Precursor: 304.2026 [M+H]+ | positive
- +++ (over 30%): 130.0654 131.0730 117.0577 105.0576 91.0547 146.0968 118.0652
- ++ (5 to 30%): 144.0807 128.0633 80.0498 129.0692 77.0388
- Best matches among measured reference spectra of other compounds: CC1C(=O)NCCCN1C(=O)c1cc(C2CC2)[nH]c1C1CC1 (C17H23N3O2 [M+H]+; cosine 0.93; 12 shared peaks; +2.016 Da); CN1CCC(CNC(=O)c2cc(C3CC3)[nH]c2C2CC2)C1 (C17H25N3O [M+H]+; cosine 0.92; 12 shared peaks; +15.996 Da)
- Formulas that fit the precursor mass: C10H25N9S (-0.1 ppm), C17H25N3O2 (+2.1 ppm), C15H30NO3P (-3.3 ppm), C12H26ClN7 (+5.0 ppm), C14H29N3O2S (-9.0 ppm); 10 CHNOPSFCl formulas within 10 ppm
- Which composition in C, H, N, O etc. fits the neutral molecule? C17H25N3O2
- Contained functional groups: amide; alcohol; tertiary amine; pyrrolidine
- Compound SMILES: CN(C)C1CN(C(=O)c2cc(C3CC3)[nH]c2C2CC2)CC1O
- Instrument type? Bruker timsTOF Pro 2
- CE: 60 eV
- CCS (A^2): 177.8
